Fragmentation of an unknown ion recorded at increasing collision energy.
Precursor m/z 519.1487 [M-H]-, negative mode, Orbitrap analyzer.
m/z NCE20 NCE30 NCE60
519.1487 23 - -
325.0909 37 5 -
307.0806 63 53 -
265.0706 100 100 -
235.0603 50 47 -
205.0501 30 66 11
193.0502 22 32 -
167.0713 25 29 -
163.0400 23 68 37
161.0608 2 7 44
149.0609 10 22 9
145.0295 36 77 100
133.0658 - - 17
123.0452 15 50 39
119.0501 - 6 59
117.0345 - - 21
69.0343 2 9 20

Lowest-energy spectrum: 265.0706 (C13H13O6-) on top. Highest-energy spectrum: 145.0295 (C9H5O2-) on top.
Question: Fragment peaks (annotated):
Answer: 325.0909 C15H17O8-; 307.0806 C15H15O7-; 265.0706 C13H13O6-; 235.0603 C12H11O5-; 205.0501 C11H9O4-; 193.0502 C10H9O4-; 167.0713 C9H11O3-; 163.0400 C9H7O3-
Question: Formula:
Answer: C25H28O12
Question: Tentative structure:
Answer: C=C1C(O)CC2C(C(=O)O)=COC(OC3OC(COC(=O)C=Cc4ccc(O)cc4)C(O)C(O)C3O)C12
